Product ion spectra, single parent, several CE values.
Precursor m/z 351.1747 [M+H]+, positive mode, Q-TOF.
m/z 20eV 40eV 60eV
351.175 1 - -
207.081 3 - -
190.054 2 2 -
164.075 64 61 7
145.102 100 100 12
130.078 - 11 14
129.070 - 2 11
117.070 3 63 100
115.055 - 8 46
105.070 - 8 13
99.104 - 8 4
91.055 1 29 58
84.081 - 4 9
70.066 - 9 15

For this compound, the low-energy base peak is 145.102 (C11H13+) and the high-energy base peak is 117.070 (C9H9+).
Fragments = 164.075 C6H14NO2S+, 145.102 C11H13+, 130.078 C10H10+, 129.070 C10H9+, 117.070 C9H9+, 115.055 C9H7+, 105.070 C8H9+, 91.055 C7H7+
Formula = C18H26N2O3S
Smiles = CC(NC(=O)N1CC(C)S(=O)(=O)C(C)C1)c1cccc(C2CC2)c1
